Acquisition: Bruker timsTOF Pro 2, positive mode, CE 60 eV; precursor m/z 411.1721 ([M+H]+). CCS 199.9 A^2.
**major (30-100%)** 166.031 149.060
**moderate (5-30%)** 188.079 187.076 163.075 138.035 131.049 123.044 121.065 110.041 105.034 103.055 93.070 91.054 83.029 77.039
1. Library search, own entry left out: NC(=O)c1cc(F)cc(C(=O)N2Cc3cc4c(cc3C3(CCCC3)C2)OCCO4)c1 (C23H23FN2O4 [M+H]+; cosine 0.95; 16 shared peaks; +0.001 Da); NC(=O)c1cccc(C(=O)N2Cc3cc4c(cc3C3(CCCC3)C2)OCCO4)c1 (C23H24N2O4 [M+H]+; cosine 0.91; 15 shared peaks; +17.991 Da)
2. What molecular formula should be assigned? C23H23FN2O4
3. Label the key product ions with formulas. 166.031 C8H5FNO2+, 138.035 C7H5FNO+, 123.044 C7H7O2+, 121.065 C8H9O+, 77.039 C6H5+
4. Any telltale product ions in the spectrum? 105.034 = benzoyl; 91.054 = benzyl/tropylium; 77.039 = phenyl
5. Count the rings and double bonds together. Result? 13
6. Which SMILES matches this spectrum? NC(=O)c1ccc(F)c(C(=O)N2Cc3cc4c(cc3C3(CCCC3)C2)OCCO4)c1
